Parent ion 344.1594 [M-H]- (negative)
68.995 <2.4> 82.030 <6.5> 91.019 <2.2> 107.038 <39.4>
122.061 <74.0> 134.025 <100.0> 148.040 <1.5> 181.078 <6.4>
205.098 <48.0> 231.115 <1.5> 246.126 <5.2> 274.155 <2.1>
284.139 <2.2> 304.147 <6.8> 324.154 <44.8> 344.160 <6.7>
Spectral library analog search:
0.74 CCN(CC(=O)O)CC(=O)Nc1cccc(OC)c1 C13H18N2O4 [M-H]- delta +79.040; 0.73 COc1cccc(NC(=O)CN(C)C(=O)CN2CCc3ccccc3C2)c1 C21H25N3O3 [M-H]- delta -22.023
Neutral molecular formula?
C16H22F3N3O2
What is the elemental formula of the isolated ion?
C16H21F3N3O2-
What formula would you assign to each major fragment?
205.098 C11H13N2O2-; 134.025 C7H4NO2-; 122.061 C7H8NO-
Assigned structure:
COc1cccc(NC(=O)CN2CCCN(CC(F)(F)F)CC2)c1
MS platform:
Bruker timsTOF Pro 2
Collision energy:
40 eV
Collision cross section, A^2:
182.6
